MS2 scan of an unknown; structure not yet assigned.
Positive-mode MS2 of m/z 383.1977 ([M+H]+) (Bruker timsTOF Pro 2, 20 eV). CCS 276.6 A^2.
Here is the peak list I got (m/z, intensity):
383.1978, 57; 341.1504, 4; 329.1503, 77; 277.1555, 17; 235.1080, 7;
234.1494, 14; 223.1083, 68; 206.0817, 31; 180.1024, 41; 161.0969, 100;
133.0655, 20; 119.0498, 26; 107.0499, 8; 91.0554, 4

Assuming [M+H]+, subtracting the adduct gives 383.1977 - 1.0073 = 382.1904 Da for the neutral.
Candidates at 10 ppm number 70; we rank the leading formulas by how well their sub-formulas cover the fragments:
C15H26N8O2S +1.3 ppm, 99%
C22H26N2O4 +3.1 ppm, 99%
C17H27ClN6O2 +5.3 ppm, 99%
C16H27N6O3P +5.8 ppm, 99%
Tied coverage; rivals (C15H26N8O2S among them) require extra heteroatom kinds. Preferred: C22H26N2O4, +3.1 ppm, RDBE 11.
Fragments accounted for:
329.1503 C18H21N2O4+, loss of C4H6
223.1083 C11H15N2O3+, loss of C11H12O
206.0817 C11H12NO3+, loss of C11H15NO
180.1024 C10H14NO2+, loss of C12H13NO2
161.0969 C11H13O+, loss of C11H14N2O3
133.0655 C9H9O+, loss of C13H18N2O3
119.0498 C8H7O+, loss of C14H20N2O3
These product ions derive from O=C(NCc1ccccc1OCC1CC1)N1CCOC(c2cccc(O)c2)C1, molecular formula C22H26N2O4.
